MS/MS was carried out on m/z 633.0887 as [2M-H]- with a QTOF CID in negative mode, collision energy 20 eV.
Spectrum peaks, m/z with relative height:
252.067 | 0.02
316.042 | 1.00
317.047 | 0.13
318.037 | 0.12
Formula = C13H16ClNO4S
